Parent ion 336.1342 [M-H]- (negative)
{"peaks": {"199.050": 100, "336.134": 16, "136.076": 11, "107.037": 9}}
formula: C19H19N3O3
fragments: 199.050 C11H7N2O2-, 136.076 C8H10NO-, 107.037 C6H5NO-
rdbe: 12
smiles: c1(OCC)ccc(NC(=O)NCc2ccnc(-c3ccco3)c2)cc1
instrument: Orbitrap ID-X
collision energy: NCE 15
